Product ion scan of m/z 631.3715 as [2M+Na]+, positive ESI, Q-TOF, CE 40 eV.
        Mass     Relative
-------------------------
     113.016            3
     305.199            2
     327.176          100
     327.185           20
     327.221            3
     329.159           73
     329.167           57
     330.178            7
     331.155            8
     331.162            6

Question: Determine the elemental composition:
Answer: C16H24N4O2
Question: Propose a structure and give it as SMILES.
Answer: C1CCN(c2cccnn2)CCN1C(=O)C1CCCOC1C
